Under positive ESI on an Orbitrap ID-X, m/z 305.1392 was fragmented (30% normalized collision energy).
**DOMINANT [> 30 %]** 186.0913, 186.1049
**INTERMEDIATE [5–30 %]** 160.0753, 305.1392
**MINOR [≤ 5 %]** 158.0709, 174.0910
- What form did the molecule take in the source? [M+H]+
- Formulas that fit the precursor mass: C12H23F3O3S (-0.3 ppm), C18H16N4O (-1.6 ppm), C12H21ClF4N2 (-3.3 ppm), C15H25FOS2 (-3.8 ppm); 18 CHNOPSFCl formulas within 5 ppm
- What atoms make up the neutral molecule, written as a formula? C18H16N4O
- Fragment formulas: 186.0913 C12H12NO+, 160.0753 C10H10NO+
- Degrees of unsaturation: 13
- Predicted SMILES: N#Cc1ccc(N2CCCC(c3nc4ccccc4o3)C2)nc1
